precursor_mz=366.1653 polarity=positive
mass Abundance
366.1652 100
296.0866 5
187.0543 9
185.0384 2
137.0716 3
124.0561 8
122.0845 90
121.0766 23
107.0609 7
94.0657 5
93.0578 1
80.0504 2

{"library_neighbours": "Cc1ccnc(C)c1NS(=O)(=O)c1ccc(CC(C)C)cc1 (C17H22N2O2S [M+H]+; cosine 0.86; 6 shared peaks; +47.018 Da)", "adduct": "[M+H]+", "formula": "C18H24FN3O2S", "smiles": "S(=O)(=O)(c1ccc(N(C)C)nc1)N(CC(C)(C)C)c1ccc(F)cc1", "instrument": "Bruker timsTOF Pro 2", "collision_energy": "stepped 20/40/60 eV", "ccs": "188.7"}
